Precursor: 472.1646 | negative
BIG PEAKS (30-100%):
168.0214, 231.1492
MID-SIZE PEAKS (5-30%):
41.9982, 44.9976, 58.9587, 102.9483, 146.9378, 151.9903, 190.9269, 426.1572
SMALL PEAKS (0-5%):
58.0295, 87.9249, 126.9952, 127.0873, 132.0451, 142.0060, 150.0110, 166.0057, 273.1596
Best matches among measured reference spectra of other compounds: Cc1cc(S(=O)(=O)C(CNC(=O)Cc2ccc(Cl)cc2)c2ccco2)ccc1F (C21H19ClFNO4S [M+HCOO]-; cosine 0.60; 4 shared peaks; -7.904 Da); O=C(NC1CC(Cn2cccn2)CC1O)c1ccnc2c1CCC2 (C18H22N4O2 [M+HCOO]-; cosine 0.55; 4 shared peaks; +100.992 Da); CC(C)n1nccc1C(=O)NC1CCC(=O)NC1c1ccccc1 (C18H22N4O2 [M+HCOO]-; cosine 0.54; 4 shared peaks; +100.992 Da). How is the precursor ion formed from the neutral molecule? [M+HCOO]-. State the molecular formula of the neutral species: C23H26ClN3O3. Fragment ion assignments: 231.1492 C14H19N2O-; 168.0214 C8H7ClNO-; 41.9982 CNO-. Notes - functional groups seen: amide, urea, benzene ring, piperidine, aryl chloride. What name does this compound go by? 1-(6-CHLORO-3,4-DIHYDRO-2H-1,4-BENZOXAZINE-4-CARBONYL)-N-(1-PHENYLETHYL)PIPERIDINE-4-CARBOXAMIDE. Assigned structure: CC(NC(=O)C1CCN(C(=O)N2CCOc3ccc(Cl)cc32)CC1)c1ccccc1. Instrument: Orbitrap ID-X, MSn scans merged into one pseudo-MS2. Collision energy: merged NCE 15/20/40/60.
